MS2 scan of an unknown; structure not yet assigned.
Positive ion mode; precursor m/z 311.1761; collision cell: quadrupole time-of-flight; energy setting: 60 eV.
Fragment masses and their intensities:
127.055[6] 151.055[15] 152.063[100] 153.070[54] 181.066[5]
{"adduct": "[M+H]+", "precursor_ion": "C19H23N2O2+", "formula": "C19H22N2O2", "groups": "amide; alcohol; tertiary amine; benzene ring; pyrrolidine", "smiles": "CN(C)C1CN(C(=O)c2ccccc2-c2ccccc2)CC1O"}
